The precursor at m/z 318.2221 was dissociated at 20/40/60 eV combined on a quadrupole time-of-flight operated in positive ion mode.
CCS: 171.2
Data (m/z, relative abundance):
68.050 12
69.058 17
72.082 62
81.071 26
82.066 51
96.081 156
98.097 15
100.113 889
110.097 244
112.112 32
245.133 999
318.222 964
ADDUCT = [M+H]+
NEUTRAL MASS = 317.2137
PRECURSOR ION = C15H32N3O2S+
FRAGMENTS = 245.133 C11H21N2O2S+, 110.097 C7H12N+, 100.113 C6H14N+, 96.081 C6H10N+, 72.082 C4H10N+
NEUTRAL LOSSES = C4H11N (diethylamine) to 245.133
FORMULA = C15H31N3O2S
RDBE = 2
SMILES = CCN(CC)CCN1CCC(S(=O)(=O)N2CCCC2)CC1
NAME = diethyl({2-[4-(pyrrolidine-1-sulfonyl)piperidin-1-yl]ethyl})amine
